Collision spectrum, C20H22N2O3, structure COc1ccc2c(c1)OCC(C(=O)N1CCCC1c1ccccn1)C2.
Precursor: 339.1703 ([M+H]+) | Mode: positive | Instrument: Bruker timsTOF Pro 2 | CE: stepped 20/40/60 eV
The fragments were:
339.171 ... 100
149.108 ... 81
80.050 ... 29
132.081 ... 28
163.076 ... 24
137.060 ... 23
120.081 ... 14
135.081 ... 14
